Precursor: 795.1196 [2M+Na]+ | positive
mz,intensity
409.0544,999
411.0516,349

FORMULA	C17H14ClF3N2O3
PRECURSOR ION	C34H28Cl2F6N4NaO6+
INSTRUMENT	Bruker timsTOF Pro 2
COLLISION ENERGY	40 eV
CCS	266.9
